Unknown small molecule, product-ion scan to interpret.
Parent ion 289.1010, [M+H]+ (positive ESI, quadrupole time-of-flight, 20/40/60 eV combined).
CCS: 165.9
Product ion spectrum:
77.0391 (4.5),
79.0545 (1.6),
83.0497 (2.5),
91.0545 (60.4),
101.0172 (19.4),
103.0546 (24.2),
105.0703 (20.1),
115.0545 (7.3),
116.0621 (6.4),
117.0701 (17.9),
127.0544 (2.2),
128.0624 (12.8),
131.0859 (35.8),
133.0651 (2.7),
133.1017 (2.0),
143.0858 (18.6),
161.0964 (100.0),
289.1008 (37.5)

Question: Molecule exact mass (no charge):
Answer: 288.0932
Question: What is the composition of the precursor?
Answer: C15H17N2O2S+
Question: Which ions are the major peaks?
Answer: 161.0964 C11H13O+; 131.0859 C10H11+; 105.0703 C8H9+; 103.0546 C8H7+; 91.0545 C7H7+
Question: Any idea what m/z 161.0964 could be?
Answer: C11H13O+
Question: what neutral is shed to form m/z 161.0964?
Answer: C4H4N2OS
Question: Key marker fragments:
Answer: 77.0391 = phenyl
Question: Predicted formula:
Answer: C15H16N2O2S
Question: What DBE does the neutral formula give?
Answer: 9
Question: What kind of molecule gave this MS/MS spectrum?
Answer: Benzenoids / Benzene and substituted derivatives
Question: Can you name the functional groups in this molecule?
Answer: amide, benzene ring, thiazole
Question: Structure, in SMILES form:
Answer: O=C(Nc1nccs1)C1(c2ccccc2)CCOCC1
